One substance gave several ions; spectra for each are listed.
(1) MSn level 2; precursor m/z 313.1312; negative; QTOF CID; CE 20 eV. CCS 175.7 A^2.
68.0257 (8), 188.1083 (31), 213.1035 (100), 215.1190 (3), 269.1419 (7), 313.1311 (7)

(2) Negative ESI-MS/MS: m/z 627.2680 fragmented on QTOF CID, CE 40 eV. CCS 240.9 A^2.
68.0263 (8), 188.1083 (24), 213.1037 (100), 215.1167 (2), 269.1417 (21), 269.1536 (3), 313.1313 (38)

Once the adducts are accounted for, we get 314.1385 from 313.1312 as [M-H]-; 314.1376 from 627.2680 as [2M-H]-.
1. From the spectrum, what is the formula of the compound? C16H18N4O3
2. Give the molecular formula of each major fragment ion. from the [M-H]- precursor, 269.1419 C15H17N4O-, 188.1083 C12H14NO-, 68.0257 C2H2N3-
3. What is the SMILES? Cc1ccc(C2CC2C(=O)Nc2ncn(CC(=O)O)n2)cc1C
4. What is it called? rac-2-{3-[(1R,2R)-2-(3,4-dimethylphenyl)cyclopropaneamido]-1H-1,2,4-triazol-1-yl}acetic acid
